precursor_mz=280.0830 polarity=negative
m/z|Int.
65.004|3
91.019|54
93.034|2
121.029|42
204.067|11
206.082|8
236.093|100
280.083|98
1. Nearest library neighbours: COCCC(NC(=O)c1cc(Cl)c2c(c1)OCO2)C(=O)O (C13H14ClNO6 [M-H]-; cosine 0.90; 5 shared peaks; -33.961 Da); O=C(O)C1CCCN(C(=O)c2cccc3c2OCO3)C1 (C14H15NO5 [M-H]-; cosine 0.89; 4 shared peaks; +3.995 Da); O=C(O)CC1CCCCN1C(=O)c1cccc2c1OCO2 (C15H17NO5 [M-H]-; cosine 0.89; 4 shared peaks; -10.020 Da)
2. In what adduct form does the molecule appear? [M-H]-
3. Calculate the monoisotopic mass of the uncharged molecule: 281.0899
4. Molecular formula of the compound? C13H15NO6
5. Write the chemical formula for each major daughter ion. 236.093 C12H14NO4-; 206.082 C11H12NO3-; 204.067 C11H10NO3-; 121.029 C7H5O2-; 91.019 C6H3O-
6. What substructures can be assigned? carboxylic acid, amide, methoxy, benzene ring
7. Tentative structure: COCCC(NC(=O)c1ccc2c(c1)OCO2)C(=O)O
8. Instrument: Bruker timsTOF Pro 2
9. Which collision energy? stepped 20/40/60 eV
10. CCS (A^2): 170.3
